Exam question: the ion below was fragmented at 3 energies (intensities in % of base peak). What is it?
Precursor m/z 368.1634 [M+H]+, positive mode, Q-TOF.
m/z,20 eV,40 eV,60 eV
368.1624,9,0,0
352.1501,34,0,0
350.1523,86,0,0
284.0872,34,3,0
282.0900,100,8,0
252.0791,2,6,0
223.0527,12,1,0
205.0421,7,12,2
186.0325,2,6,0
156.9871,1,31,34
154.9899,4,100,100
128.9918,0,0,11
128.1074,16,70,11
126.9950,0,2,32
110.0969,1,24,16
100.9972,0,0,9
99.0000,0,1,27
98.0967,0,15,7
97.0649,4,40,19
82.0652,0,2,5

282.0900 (C14H17ClNO3+) is most intense at low collision energy but is overtaken by 154.9899 (C7H4ClO2+) at high collision energy.
Major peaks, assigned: 350.1523 C19H25ClNO3+, 282.0900 C14H17ClNO3+, 223.0527 C12H12ClO2+, 205.0421 C12H10ClO+, 154.9899 C7H4ClO2+, 128.1074 C7H14NO+, 126.9950 C6H4ClO+, 110.0969 C7H12N+
Anyone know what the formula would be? C19H26ClNO4
Canonical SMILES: Clc1ccc(OC2CCCC2)c(C(=O)N(C)CC2(O)CCOCC2)c1
